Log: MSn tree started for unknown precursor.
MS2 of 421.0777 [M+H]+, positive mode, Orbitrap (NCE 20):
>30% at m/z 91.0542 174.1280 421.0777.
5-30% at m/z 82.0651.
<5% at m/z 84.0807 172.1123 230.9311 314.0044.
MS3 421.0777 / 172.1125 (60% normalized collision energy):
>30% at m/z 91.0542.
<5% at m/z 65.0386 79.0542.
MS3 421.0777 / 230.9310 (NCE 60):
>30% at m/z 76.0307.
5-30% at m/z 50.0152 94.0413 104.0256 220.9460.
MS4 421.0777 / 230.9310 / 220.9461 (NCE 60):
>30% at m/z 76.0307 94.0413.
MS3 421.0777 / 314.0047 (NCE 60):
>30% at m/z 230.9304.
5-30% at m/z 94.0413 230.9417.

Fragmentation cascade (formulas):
C19H22IN2O+, minus C7H8INO gives C12H14N+
C19H22IN2O+, minus C12H18N2 gives C7H4IO+
C19H22IN2O+, minus C7H9N gives C12H13INO+
Question: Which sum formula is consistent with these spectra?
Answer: C19H21IN2O
Question: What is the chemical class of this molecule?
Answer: Piperidines / Benzylpiperidines
Question: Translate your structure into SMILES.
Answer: O=C(NC1CCN(Cc2ccccc2)CC1)c1ccc(I)cc1
Question: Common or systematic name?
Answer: 4-IBP
